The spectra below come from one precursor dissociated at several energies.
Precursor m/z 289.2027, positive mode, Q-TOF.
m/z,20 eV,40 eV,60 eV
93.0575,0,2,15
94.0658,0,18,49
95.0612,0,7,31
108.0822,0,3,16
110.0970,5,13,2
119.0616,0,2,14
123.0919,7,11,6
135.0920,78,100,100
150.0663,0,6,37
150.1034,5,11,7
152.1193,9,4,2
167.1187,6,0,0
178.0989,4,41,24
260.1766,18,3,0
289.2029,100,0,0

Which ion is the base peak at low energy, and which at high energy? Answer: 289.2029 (C16H25N4O+) and 135.0920 (C8H11N2+), respectively.
ADDUCT	[M+H]+
FRAGMENTS	260.1766 C15H22N3O+; 178.0989 C9H12N3O+; 150.1034 C8H12N3+; 150.0663 C7H8N3O+; 135.0920 C8H11N2+; 123.0919 C7H11N2+; 119.0616 C7H7N2+; 110.0970 C7H12N+
FORMULA	C16H24N4O
SMILES	Cn1nc(C2CC2)cc1CNC(=O)C1NCC12CCCC2
